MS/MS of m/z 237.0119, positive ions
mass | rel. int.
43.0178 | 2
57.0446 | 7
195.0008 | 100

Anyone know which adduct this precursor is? [M+H]+
Molecular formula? C5H8N4O3S2
What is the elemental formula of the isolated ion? C5H9N4O3S2+
What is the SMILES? CC(=O)N=c1sc(S(N)(=O)=O)nn1C
Substance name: methazolamide
Which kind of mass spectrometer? Orbitrap ID-X
Collision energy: NCE 30%
